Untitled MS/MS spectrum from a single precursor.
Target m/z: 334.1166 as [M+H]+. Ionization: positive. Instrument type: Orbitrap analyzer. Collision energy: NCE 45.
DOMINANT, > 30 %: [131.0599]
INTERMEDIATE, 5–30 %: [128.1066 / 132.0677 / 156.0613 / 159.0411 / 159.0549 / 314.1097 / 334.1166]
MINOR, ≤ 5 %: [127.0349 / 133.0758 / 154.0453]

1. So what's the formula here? C17H14F3N3O
2. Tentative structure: O=C(Cc1c[nH]c2ncccc12)NCc1ccc(C(F)(F)F)cc1
3. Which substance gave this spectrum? 2-{1H-PYRROLO[2,3-B]PYRIDIN-3-YL}-N-{[4-(TRIFLUOROMETHYL)PHENYL]METHYL}ACETAMIDE
